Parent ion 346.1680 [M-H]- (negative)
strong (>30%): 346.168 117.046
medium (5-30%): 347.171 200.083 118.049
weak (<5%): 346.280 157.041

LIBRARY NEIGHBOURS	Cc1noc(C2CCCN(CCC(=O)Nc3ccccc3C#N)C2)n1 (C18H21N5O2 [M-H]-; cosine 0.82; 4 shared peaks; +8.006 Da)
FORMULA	C20H21N5O
NAME	N-(4-cyanophenyl)-2-{[1-(1-ethyl-1H-1,3-benzodiazol-2-yl)ethyl]amino}acetamide
SMILES	CCn1c(C(C)NCC(=O)Nc2ccc(C#N)cc2)nc2ccccc21
INSTRUMENT	Bruker timsTOF Pro 2
COLLISION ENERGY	stepped 20/40/60 eV
CCS	190.2
